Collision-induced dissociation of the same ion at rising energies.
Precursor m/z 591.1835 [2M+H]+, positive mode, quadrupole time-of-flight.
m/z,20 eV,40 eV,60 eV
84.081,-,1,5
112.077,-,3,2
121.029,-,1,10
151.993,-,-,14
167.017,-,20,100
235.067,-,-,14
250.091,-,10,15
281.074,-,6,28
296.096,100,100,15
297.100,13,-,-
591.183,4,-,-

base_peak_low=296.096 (C14H18NO4S+); base_peak_high=167.017 (C8H7O2S+)
FORMULA: C14H17NO4S
SMILES: CS(=O)c1ccc(C(=O)N2CCC(C)(C(=O)O)C2)cc1
